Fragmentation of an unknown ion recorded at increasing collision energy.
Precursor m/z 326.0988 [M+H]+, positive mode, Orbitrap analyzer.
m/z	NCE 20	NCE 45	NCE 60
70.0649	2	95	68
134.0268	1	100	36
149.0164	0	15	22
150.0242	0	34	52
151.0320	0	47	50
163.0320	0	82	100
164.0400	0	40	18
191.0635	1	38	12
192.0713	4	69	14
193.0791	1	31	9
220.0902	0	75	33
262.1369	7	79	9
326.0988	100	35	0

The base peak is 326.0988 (C14H20N3O2S2+) when the collision energy is low and 163.0320 (C8H7N2S+) when it is high.
- MolecularFormula: C14H19N3O2S2
- Annotation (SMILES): CCCn1nccc1-c1csc(S(=O)(=O)N2CCCC2)c1
- State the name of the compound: 1-PROPYL-5-[5-(PYRROLIDINE-1-SULFONYL)THIOPHEN-3-YL]-1H-PYRAZOLE
